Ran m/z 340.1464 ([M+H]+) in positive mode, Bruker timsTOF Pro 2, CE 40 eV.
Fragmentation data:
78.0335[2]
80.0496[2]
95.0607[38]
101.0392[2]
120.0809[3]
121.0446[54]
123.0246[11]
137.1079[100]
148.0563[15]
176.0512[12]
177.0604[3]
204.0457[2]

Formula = C19H18FN3O2
Smiles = CC(C)N(C(=O)Cc1coc(-c2ccc(F)cc2)n1)c1cccnc1
